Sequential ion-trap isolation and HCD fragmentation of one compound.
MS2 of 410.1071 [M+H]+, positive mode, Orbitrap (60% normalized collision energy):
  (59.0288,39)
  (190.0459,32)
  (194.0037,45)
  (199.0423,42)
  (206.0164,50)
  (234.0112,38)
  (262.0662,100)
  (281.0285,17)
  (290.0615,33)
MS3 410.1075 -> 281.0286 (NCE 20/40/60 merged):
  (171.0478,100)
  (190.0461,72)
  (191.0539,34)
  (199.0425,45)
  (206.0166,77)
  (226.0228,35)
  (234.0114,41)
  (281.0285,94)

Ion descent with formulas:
C19H19ClF2N3O3+ -(C6H11NO2)-> C13H8ClF2N2O+
1. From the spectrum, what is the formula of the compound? C19H18ClF2N3O3
2. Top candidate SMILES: NC1CN(c2c(F)cc3c(=O)c(C(=O)O)cn(C4CC4F)c3c2Cl)CC12CC2
3. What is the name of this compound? Sitafloxacin
